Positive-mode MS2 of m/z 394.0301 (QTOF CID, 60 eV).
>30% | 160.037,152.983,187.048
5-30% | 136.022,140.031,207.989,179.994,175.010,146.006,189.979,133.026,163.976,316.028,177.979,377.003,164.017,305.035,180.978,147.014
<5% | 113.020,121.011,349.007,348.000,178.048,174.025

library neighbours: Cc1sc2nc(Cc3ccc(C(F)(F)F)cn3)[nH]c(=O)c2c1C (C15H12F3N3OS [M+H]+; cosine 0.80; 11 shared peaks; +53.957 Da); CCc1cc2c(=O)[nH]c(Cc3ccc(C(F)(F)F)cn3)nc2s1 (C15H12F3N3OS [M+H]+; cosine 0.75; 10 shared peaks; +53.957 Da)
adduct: [M+H]+
candidate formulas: C17H10F3N3OS2 (+2.8 ppm), C9H9F5N5O5P (-8.5 ppm), C16H18Cl2FNOS2 (+9.5 ppm), C17H8FN7S2 (-9.8 ppm); 201 CHNOPSFCl formulas within 10 ppm
formula: C17H10F3N3OS2
fragments: 377.003 C17H8F3N2OS2+
neutral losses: H3N (ammonia) to 377.003
smiles: O=c1[nH]c(Cc2ccc(C(F)(F)F)cn2)nc2scc(-c3cccs3)c12
